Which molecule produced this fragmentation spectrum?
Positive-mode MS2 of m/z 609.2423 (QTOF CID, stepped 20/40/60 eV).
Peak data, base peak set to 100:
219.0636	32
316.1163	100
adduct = [2M+Na]+
neutral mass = 293.1263
formula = C15H19NO5
groups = carboxylic acid; amide; benzene ring
smiles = CCOc1ccccc1OCC(=O)N(CC(=O)O)C1CC1
